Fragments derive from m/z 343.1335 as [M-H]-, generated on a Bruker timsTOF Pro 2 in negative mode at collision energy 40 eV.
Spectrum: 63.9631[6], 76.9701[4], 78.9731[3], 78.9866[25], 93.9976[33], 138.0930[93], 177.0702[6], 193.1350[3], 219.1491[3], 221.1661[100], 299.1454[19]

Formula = C15H24N2O5S
Smiles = CS(=O)(=O)N1CCC(CNC(=O)C2(C(=O)O)CC3(CCC3)C2)C1
